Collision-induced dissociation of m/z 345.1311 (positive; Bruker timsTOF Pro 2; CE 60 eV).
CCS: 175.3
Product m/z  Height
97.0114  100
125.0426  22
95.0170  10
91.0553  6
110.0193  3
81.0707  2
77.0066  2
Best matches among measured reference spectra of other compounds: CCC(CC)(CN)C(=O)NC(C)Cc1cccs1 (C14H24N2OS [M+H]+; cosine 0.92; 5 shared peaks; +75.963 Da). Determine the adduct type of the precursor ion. [M+H]+. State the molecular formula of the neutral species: C15H24N2O3S2. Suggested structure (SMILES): CCC(NC(=O)N1CCC(S(=O)(=O)CC)CC1)c1cccs1.
